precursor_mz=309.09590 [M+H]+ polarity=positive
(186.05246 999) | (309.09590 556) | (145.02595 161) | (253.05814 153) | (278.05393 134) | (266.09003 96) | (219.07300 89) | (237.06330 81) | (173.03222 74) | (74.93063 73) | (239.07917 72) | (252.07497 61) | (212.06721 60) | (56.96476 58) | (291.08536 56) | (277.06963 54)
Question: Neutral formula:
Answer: C14H11F3N4O
Question: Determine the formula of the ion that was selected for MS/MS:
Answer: C14H12F3N4O+
Question: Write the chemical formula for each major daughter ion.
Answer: 291.08536 C14H10F3N4+; 278.05393 C13H7F3N3O+; 145.02595 C7H4F3+
Question: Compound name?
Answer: 3,4-dimethyl-2-(3-(trifluoromethyl)phenyl)-2H-pyrazolo[3,4-d]pyridazin-7(6H)-one
Question: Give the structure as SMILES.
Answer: Cc1n[nH]c(=O)c2nn(-c3cccc(C(F)(F)F)c3)c(C)c12
Question: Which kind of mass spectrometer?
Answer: Orbitrap ID-X
Question: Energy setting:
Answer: NCE 60
